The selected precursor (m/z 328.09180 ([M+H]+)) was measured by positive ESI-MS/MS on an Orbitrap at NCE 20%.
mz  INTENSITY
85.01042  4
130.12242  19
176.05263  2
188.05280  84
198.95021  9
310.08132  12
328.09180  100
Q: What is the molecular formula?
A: C17H14FN3OS
Q: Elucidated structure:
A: O=C(NCCc1csc(-c2ccccc2)n1)c1ccc(F)cn1
